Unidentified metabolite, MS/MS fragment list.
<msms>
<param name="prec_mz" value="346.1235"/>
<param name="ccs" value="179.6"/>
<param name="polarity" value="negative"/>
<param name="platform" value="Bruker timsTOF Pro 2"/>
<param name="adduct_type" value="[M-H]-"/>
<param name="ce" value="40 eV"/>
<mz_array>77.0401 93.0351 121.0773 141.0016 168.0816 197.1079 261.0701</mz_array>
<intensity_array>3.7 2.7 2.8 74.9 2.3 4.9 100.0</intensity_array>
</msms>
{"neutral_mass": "347.1304", "precursor_ion": "C17H20N3O3S-", "fragments": "261.0701 C13H13N2O2S-, 141.0016 C6H5O2S-, 77.0401 C6H5-", "formula": "C17H21N3O3S", "rdbe": "9", "groups": "aniline nitrogen, sulfonamide, urea, benzene ring", "smiles": "CCCNC(=O)NCc1ccccc1NS(=O)(=O)c1ccccc1", "name": "1-[(2-benzenesulfonamidophenyl)methyl]-3-propylurea"}
